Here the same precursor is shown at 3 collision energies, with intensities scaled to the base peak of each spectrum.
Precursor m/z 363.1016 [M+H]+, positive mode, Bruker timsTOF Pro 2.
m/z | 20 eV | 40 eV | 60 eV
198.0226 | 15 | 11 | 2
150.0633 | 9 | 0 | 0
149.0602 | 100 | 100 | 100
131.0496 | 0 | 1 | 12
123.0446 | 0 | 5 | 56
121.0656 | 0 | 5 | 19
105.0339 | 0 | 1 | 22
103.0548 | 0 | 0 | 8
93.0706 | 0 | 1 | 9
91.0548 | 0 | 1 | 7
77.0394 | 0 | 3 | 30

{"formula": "C17H18N2O5S", "smiles": "Cc1ccc(S(N)(=O)=O)cc1C(=O)NCc1ccc2c(c1)OCCO2", "name": "N-[(2,3-dihydro-1,4-benzodioxin-6-yl)methyl]-2-methyl-5-sulfamoylbenzamide"}
